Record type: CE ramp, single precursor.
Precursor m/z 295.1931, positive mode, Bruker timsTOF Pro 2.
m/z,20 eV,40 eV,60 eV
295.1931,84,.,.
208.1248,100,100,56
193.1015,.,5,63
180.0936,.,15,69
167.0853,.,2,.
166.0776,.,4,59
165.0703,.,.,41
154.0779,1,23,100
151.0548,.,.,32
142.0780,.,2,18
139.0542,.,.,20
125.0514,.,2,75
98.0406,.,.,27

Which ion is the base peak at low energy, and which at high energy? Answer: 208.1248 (C11H15FN3+) and 154.0779 (C7H9FN3+), respectively.
adduct: [M+H]+
formula: C15H23FN4O
smiles: c1(N2CCCC2CN2CCOCC2)ncnc(CC)c1F
